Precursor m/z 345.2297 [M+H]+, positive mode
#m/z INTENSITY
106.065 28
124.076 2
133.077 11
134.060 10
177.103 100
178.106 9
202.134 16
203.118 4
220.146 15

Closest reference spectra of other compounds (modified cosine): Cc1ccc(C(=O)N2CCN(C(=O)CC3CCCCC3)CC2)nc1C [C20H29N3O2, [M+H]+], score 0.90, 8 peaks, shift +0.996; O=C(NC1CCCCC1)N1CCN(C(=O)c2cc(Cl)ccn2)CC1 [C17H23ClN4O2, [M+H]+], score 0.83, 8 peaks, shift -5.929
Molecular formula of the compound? C19H28N4O2
Which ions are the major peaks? 220.146 C12H18N3O+, 202.134 C12H16N3+, 177.103 C10H13N2O+, 133.077 C8H9N2+, 106.065 C7H8N+
From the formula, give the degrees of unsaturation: 8
Inferred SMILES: CCc1ccnc(C(=O)N2CCN(C(=O)NC3CCCCC3)CC2)c1
What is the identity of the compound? N-cyclohexyl-4-(4-ethylpyridine-2-carbonyl)piperazine-1-carboxamide
MS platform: Bruker timsTOF Pro 2
CE: 40 eV
CCS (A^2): 186.5
